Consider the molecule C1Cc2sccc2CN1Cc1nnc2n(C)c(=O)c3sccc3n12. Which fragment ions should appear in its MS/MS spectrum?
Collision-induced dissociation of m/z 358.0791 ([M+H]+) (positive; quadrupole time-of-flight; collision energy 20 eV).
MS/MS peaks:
Intermediate [5 to 30%]: [154.0481, 219.0348 [C9H7N4OS+], 358.0802 [C16H16N5OS2+]]
Dominant [over 30%]: [152.0535 [C8H10NS+]]
Ion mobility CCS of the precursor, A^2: 184.1
